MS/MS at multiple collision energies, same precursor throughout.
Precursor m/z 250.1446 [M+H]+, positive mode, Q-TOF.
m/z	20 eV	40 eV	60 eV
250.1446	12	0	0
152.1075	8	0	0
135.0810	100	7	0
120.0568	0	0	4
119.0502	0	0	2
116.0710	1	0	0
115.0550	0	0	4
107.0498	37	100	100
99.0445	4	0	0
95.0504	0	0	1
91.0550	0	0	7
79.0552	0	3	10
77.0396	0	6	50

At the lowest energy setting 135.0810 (C9H11O+) is the base peak; at the highest, 107.0498 (C7H7O+) is.
Annotated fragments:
135.0810 C9H11O+, 107.0498 C7H7O+, 77.0396 C6H5+
Which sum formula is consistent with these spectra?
C14H19NO3
Enter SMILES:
CC(Cc1ccc(O)cc1)NC(=O)C1CCOC1
